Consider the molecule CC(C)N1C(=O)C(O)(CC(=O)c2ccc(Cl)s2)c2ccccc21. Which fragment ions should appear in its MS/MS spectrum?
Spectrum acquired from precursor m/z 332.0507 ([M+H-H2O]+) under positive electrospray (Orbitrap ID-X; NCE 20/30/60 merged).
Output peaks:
ABUNDANT: [144.9507]
LESS ABUNDANT: [214.0868	172.0387]
